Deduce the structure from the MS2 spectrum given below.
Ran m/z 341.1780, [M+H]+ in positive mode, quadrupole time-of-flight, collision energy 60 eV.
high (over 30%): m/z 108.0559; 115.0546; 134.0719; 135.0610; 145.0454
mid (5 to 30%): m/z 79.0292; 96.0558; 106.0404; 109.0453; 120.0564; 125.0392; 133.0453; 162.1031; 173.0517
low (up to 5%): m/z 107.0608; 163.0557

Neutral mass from [M+H]+: 341.1780 - 1.0073 = 340.1707 Da.
Even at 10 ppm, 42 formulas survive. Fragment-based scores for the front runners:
C16H22F2N4O2 -1.1 ppm, 94%
C19H21FN4O +2.3 ppm, 100%
C12H18F2N10 +6.8 ppm, 99%
C16H25FN4OS -7.6 ppm, 94%
Since C19H21FN4O explains more fragment intensity than any rival, it was chosen (+2.3 ppm, RDBE 11).
Consistent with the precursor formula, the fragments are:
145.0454 C10H6F+, loss of C9H16N4O
135.0610 C9H8F+, loss of C10H14N4O
115.0546 C9H7+, loss of C10H15FN4O
109.0453 C7H6F+, loss of C12H16N4O; fluorobenzyl
108.0559 C5H6N3+, loss of C14H16FNO
Observed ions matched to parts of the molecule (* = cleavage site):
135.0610 *C1CC1c1ccc(F)cc1
115.0546 *c1ccc(C2CC2*)cc1
109.0453 *C(*)c1ccc(F)cc1
Taken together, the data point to c1(F)ccc(C2CC2C(=O)NC2CCCN(c3ncccn3)C2)cc1 (C19H21FN4O).
